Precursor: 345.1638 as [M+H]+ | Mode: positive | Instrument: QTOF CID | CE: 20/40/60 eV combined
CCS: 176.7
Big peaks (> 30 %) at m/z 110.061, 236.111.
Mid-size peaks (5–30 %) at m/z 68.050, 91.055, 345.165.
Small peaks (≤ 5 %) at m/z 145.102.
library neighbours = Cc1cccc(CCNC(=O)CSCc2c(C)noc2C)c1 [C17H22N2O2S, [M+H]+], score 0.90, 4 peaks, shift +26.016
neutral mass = 344.1558
formula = C19H24N2O2S
smiles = S(CC(=O)NCC1(c2ccccc2)CCC1)Cc1c(C)noc1C
